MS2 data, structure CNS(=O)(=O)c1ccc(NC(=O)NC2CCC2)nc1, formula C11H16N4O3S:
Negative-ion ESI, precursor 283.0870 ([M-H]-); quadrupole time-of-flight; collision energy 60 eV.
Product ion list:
strong (>30%): 93.0455 92.0375 120.0569 108.0327
medium (5-30%): 93.9969 91.0297 92.9887 155.9995
weak (<5%): 186.0330 70.9847 107.0489
